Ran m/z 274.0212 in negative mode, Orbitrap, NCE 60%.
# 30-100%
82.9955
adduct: [M-H]-
formula: C10H13NO4S2
groups: carboxylic acid, sulfonamide, piperidine, thiophene
smiles: c1ccc(S(=O)(=O)N2CCCCC2C(=O)O)s1
name: 1-(thiophene-2-sulfonyl)piperidine-2-carboxylic acid
